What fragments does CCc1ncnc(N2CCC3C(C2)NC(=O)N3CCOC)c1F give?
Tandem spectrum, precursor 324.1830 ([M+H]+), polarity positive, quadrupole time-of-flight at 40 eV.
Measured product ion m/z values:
• mz:125.0514 ab:0.06 label:C6H6FN2+
• mz:142.0779 ab:0.05 label:C6H9FN3+
• mz:151.0871 ab:0.12 label:C8H11N2O+
• mz:154.0781 ab:0.21 label:C7H9FN3+
• mz:180.0938 ab:0.14 label:C9H11FN3+
• mz:191.0862 ab:0.05
• mz:194.1095 ab:0.07 label:C10H13FN3+
• mz:206.1094 ab:1.00 label:C11H13FN3+
• mz:249.1157 ab:0.08 label:C12H14FN4O+
• mz:292.1575 ab:0.20 label:C14H19FN5O+
• mz:324.1839 ab:0.05 label:C15H23FN5O2+
Collision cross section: 169.1
